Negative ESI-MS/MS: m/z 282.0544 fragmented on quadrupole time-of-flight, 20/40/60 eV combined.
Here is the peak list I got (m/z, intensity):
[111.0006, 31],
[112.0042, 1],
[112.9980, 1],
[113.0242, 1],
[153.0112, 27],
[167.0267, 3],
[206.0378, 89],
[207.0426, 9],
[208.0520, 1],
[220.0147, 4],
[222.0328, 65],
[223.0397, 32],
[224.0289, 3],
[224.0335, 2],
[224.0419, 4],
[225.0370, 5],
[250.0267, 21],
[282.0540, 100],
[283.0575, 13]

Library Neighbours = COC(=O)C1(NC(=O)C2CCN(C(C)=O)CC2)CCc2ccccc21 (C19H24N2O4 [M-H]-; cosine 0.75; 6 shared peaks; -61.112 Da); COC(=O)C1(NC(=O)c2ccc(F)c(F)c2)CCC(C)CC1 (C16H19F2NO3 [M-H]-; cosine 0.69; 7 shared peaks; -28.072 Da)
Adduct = [M-H]-
Neutral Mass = 283.0611
Formula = C13H14ClNO4
Precursor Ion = C13H13ClNO4-
Smiles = COC(=O)C1(NC(=O)c2ccc(Cl)cc2)CCOC1
